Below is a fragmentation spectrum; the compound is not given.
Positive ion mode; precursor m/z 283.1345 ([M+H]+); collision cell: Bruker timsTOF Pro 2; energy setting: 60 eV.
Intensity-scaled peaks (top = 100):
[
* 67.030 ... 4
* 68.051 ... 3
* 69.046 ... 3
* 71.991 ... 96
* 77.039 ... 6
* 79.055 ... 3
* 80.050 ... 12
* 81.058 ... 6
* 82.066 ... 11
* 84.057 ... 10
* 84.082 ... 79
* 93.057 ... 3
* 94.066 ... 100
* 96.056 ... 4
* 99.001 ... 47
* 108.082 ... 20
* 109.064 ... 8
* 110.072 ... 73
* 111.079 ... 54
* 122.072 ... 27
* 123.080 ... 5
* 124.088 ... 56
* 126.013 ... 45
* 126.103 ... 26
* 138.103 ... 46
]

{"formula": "C11H18N6OS", "name": "3-(methoxymethyl)-N-{[4-methyl-5-(propan-2-yl)-4H-1,2,4-triazol-3-yl]methyl}-1,2,4-thiadiazol-5-amine", "smiles": "COCc1nsc(NCc2nnc(C(C)C)n2C)n1"}
